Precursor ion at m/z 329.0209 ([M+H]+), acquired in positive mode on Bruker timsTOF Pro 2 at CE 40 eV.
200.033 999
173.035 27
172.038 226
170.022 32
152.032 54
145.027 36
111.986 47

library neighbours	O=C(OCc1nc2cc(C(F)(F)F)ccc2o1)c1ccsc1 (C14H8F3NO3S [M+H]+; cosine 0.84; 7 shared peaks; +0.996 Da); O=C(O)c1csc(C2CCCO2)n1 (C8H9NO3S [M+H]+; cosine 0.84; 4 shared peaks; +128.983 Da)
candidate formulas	C13H7F3N2O3S (+2.1 ppm), C11H4F4N6S (-5.5 ppm), C10H14ClO8P (+6.5 ppm); 113 CHNOPSFCl formulas within 10 ppm
formula	C13H7F3N2O3S
fragments	200.033 C9H5F3NO+, 172.038 C8H5F3N+, 170.022 C8H3F3N+
smiles	O=C(OCc1nc2cc(C(F)(F)F)ccc2o1)c1cscn1
